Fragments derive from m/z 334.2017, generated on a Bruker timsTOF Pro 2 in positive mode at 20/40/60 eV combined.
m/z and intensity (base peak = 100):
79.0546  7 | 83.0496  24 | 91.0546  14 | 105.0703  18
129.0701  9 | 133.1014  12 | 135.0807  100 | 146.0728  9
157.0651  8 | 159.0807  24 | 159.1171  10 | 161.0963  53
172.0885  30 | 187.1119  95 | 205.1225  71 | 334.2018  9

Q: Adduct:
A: [M+H]+
Q: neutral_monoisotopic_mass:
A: 333.1940
Q: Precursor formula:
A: C19H28NO4+
Q: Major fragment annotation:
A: 205.1225 C13H17O2+; 187.1119 C13H15O+; 135.0807 C9H11O+
Q: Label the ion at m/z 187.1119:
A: C13H15O+
Q: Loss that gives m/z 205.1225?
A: C6H11NO2
Q: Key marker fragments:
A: 91.0546 = benzyl/tropylium
Q: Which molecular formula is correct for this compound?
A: C19H27NO4
Q: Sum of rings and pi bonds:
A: 7
Q: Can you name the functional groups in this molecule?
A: amide, benzene ring
Q: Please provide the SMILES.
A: Cc1ccc(CNC(=O)C2CCOCC2)c(OCC2CCOC2)c1
